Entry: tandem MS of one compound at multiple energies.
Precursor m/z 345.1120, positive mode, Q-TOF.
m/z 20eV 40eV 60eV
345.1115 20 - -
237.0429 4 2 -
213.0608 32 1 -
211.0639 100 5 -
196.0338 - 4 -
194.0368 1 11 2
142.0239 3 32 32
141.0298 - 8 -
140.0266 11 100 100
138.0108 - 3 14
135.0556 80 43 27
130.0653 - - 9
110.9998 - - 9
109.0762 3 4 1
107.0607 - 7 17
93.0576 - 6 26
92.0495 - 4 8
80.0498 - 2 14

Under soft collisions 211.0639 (C10H12ClN2O+) leads; under hard collisions 140.0266 (C7H7ClN+) leads.
What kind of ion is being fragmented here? [M+H]+
Can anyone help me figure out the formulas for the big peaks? 211.0639 C10H12ClN2O+; 194.0368 C10H9ClNO+; 140.0266 C7H7ClN+; 138.0108 C7H5ClN+; 135.0556 C7H7N2O+; 107.0607 C6H7N2+; 93.0576 C6H7N+; 80.0498 C5H6N+
Empirical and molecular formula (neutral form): C17H17ClN4O2
Annotated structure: O=C(NCc1ccncc1)NC1CCN(c2ccc(Cl)cc2)C1=O
